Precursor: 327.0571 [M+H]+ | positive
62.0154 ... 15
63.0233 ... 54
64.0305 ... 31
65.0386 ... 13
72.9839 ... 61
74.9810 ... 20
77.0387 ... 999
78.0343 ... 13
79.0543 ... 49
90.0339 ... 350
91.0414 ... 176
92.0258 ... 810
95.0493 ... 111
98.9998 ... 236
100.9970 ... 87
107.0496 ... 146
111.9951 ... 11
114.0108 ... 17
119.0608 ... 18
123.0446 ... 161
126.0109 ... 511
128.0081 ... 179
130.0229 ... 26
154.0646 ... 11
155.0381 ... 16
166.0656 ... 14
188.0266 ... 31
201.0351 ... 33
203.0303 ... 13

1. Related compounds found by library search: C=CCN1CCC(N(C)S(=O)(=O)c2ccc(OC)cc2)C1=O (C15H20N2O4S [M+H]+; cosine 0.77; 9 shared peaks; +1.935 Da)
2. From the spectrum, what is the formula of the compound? C14H15ClN2O3S
3. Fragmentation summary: 126.0109 C6H5ClN+; 107.0496 C7H7O+; 91.0414 C6H5N+; 90.0339 C6H4N+; 77.0387 C6H5+
4. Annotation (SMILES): COc1ccc(S(=O)(=O)N(C)Cc2ccc(Cl)cn2)cc1
5. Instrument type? Bruker timsTOF Pro 2
6. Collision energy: 60 eV
7. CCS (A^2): 171.7
